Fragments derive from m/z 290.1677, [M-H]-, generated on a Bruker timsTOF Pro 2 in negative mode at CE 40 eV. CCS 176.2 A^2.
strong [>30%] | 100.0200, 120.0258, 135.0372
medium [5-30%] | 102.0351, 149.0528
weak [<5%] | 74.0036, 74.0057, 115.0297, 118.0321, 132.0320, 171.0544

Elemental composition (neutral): C16H22FN3O. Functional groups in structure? alcohol, tertiary amine, aniline nitrogen, nitrile, benzene ring, piperidine, aryl fluoride. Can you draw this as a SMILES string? CC1CCN(CC(O)CNc2ccc(C#N)cc2F)CC1. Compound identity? 3-fluoro-4-{[2-hydroxy-3-(4-methylpiperidin-1-yl)propyl]amino}benzonitrile.
